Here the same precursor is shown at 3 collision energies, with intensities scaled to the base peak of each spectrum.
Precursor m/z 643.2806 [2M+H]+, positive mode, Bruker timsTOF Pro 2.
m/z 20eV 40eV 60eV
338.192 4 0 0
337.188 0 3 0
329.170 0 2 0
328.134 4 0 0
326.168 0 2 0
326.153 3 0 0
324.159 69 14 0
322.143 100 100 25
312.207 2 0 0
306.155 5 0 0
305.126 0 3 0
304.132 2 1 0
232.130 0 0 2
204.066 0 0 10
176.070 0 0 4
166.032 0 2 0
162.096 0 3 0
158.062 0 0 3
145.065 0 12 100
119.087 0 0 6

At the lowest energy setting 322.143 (C20H20NO3+) is the base peak; at the highest, 145.065 (C10H9O+) is.
Question: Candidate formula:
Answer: C20H19NO3
Question: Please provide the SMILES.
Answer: O=C(Nc1ccc(C2CC2C(=O)O)cc1)c1ccc2c(c1)CCC2
Question: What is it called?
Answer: rac-(1R,2R)-2-[4-(2,3-dihydro-1H-indene-5-amido)phenyl]cyclopropane-1-carboxylic acid
